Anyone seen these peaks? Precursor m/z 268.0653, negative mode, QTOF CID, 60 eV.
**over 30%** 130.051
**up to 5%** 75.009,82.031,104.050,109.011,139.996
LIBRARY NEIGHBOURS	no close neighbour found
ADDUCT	[M-H]-
FORMULA	C12H15NO4S
PRECURSOR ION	C12H14NO4S-
GROUPS	carboxylic acid, amide, morpholine, thiophene
SMILES	s1c(C)ccc1CC(=O)N1CCOC(C(=O)O)C1
